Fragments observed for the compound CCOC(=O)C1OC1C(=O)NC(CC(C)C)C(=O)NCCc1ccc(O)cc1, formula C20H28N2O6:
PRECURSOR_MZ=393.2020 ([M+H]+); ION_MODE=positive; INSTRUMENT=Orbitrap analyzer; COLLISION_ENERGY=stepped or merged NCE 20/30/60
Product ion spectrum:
393.2028: I = 7, 246.1340: I = 5, 228.1235: I = 29, 211.0045: I = 5, 138.0913: I = 63, 121.0646: I = 100, 117.0545: I = 12, 103.0541: I = 5, 93.0697: I = 8, 91.0540: I = 4, 89.0231: I = 13, 86.0962: I = 22, 71.0125: I = 12, 69.0696: I = 7, 55.0177: I = 3
